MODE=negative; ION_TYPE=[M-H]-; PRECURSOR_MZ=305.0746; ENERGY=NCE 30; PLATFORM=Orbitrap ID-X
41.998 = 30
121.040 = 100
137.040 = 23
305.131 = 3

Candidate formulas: C15H12F2N2O3 (+0.9 ppm), C7H19FN4O4S2 (-4.2 ppm), C12H19ClN2O3S (+4.5 ppm); 32 CHNOPSFCl formulas within 5 ppm. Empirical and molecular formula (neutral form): C15H12F2N2O3. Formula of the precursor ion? C15H11F2N2O3-. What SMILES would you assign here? c1(F)cc(F)ccc1C(CC(=O)O)NC(=O)c1ccncc1.
